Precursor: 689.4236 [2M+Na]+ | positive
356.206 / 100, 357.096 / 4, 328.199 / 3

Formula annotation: C17H27N5O2. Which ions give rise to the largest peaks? 356.206 C17H27N5NaO2+. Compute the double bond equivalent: 7. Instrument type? Bruker timsTOF Pro 2. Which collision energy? 20/40/60 eV combined. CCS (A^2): 249.4.
